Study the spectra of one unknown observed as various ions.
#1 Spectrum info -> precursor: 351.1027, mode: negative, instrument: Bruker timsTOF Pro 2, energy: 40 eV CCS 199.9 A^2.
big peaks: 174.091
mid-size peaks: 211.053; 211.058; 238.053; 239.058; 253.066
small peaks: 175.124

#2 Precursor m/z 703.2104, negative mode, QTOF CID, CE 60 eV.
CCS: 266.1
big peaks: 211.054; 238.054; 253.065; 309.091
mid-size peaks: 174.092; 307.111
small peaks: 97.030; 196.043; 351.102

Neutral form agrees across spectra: 352.1100 from 351.1027 as [M-H]-; 352.1088 from 703.2104 as [2M-H]-.
Formula	C16H20N2O5S
Fragments	from the [2M-H]- precursor, 253.065 C11H13N2O3S-, 238.054 C11H12NO3S-, 211.054 C9H11N2O2S-, 174.092 C11H12NO-
Name	(1r,3r)-3-(1-acetyl-1,2,3,4-tetrahydroquinoline-6-sulfonamido)cyclobutane-1-carboxylic acid
Smiles	O=C(O)C1CC(NS(=O)(=O)c2ccc3c(c2)CCCN3C(C)=O)C1
